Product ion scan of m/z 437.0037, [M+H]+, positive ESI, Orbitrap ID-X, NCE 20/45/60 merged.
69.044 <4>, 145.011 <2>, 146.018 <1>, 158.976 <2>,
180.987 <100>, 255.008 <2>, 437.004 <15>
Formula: C20H15Cl3N2OS
Fragments: 180.987 C9H6ClS+; 69.044 C3H5N2+
Groups: benzene ring; thiophene; imidazole; aryl chloride
Smiles: Clc1ccc(C(Cn2ccnc2)OCc2csc3c(Cl)cccc23)c(Cl)c1
Name: Sertaconazole
